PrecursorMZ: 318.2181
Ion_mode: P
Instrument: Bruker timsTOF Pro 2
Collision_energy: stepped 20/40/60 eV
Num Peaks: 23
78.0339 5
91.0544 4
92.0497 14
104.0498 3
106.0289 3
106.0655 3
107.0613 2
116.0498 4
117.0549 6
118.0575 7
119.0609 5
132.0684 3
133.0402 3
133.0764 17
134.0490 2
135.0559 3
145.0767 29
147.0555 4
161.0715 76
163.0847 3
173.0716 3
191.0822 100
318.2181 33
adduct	[M+H]+
formula	C18H27N3O2
smiles	CC1CCC(N(C)C(=O)c2cccnc2N2CCOCC2)CC1
